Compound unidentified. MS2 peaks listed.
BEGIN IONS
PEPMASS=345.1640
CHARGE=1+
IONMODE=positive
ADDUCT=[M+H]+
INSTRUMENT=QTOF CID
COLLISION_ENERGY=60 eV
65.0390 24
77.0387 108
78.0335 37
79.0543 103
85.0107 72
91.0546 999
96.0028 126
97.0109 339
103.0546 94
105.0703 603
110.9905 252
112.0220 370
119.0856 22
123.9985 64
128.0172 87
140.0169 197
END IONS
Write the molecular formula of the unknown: C19H24N2O2S
Candidate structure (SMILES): CC(=O)NCc1ccc(C(=O)NC(C)C(C)(C)c2ccccc2)s1
